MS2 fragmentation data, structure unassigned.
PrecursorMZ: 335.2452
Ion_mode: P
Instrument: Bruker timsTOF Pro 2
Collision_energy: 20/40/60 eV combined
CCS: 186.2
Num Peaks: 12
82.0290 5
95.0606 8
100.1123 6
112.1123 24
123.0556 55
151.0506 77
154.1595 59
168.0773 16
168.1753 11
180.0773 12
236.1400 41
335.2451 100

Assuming [M+H]+, subtracting the adduct gives 335.2452 - 1.0073 = 334.2379 Da for the neutral.
Within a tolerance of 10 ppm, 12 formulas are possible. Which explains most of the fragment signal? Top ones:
C11H30N10S +1.1 ppm, 34%
C18H30N4O2 +3.1 ppm, 100%
C13H28F2N8 -7.7 ppm, 34%
C11H27FN10O +7.7 ppm, 36%
C23H30N2 -8.9 ppm, 34%
Top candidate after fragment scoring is C18H30N4O2 at +3.1 ppm with RDBE 6.
So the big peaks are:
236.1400 C12H18N3O2+, loss of C6H13N
180.0773 C8H10N3O2+, loss of C10H21N
168.0773 C7H10N3O2+, loss of C11H21N
154.1595 C10H20N+, loss of C8H11N3O2
151.0506 C7H7N2O2+, loss of C11H24N2
123.0556 C6H7N2O+, loss of C12H24N2O
112.1123 C7H14N+, loss of C11H17N3O2
Annotation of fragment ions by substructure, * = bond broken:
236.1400 *C(CNC(=O)c1nc(C)c(C)[nH]c1=O)C(C)C
180.0773 *CNC(=O)c1nc(C)c(C)[nH]c1=O
168.0773 *NC(=O)c1nc(C)c(C)[nH]c1=O
154.1595 *C(C(C)C)N1CCC(C)CC1
Solution: 5,6-dimethyl-N-[3-methyl-2-(4-methylpiperidin-1-yl)butyl]-3-oxo-3,4-dihydropyrazine-2-carboxamide (C18H30N4O2), SMILES Cc1nc(C(=O)NCC(C(C)C)N2CCC(C)CC2)c(=O)[nH]c1C.
